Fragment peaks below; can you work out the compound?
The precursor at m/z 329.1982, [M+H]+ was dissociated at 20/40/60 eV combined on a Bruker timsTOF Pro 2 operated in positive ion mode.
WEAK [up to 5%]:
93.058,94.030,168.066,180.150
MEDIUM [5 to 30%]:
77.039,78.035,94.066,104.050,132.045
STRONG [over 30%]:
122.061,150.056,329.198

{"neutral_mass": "328.1899", "precursor_ion": "C18H25N4O2+", "fragments": "150.056 C8H8NO2+; 132.045 C8H6NO+; 122.061 C7H8NO+; 104.050 C7H6N+; 94.066 C6H8N+; 94.030 C5H4NO+; 78.035 C5H4N+", "formula": "C18H24N4O2", "rdbe": "9", "groups": "amide; pyridine; piperidine; pyrazole", "smiles": "CCOc1cccnc1C(=O)N1CCC(c2cnn(CC)c2)CC1"}
